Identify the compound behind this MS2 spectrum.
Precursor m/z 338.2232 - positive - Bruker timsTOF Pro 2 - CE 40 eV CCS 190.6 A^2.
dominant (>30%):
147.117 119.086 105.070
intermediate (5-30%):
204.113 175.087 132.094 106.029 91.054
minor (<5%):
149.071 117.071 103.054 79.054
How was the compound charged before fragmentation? [M+H]+. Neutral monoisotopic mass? 337.2154. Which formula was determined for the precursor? C21H28N3O+. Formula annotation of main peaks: 204.113 C11H14N3O+; 175.087 C10H11N2O+; 147.117 C11H15+; 132.094 C10H12+; 119.086 C9H11+; 106.029 C6H4NO+; 105.070 C8H9+; 91.054 C7H7+. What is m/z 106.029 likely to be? C6H4NO+. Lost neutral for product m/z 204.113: C10H14. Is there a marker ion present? 91.054 = benzyl/tropylium. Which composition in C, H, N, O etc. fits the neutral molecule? C21H27N3O. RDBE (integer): 10. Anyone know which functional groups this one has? amide; tertiary amine; benzene ring; pyridine; piperazine. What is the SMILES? CC(C)c1ccc(CCN2CCN(C(=O)c3ccncc3)CC2)cc1.
